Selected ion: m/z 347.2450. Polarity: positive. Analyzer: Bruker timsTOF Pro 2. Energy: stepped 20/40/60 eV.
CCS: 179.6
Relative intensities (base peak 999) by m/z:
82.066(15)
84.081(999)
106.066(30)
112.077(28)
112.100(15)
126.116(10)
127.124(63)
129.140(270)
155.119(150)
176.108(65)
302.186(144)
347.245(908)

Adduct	[M+H]+
Formula	C19H30N4O2
Groups	amide; tertiary amine; urea; benzene ring; piperidine
Smiles	c1(NC(=O)C(C)C)cccc(CNC(=O)N2CCCC(N(C)C)C2)c1
Name	3-(dimethylamino)-N-{[3-(2-methylpropanamido)phenyl]methyl}piperidine-1-carboxamide
